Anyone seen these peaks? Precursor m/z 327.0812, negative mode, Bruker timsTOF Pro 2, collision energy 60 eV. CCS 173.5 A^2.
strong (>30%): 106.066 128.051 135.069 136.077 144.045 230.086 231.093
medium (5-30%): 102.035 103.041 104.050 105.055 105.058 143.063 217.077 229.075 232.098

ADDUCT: [M-H]-
NEUTRAL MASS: 328.0882
FORMULA: C17H16N2O3S
SMILES: COCc1cccc(NS(=O)(=O)c2cccc3ncccc23)c1
